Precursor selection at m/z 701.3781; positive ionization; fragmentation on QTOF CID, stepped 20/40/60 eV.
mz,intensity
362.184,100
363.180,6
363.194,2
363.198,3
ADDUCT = [2M+Na]+
FORMULA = C20H25N3O2
